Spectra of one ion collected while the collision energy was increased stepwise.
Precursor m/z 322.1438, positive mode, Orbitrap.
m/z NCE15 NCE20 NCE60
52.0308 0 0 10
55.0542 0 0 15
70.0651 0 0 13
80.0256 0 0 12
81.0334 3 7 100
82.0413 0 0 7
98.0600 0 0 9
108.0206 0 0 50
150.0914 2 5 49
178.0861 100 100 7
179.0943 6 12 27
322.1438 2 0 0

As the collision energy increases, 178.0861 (C10H12NO2+) gives way to 81.0334 (C5H5O+) as the dominant ion.
Q: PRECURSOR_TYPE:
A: [M+H]+
Q: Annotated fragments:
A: 179.0943 C10H13NO2+; 178.0861 C10H12NO2+; 150.0914 C9H12NO+; 108.0206 C6H4O2+; 81.0334 C5H5O+; 80.0256 C5H4O+; 70.0651 C4H8N+; 55.0542 C4H7+
Q: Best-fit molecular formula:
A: C20H19NO3
Q: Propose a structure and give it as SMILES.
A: O=C(c1ccc(COc2cccc3ccccc23)o1)N1CCCC1
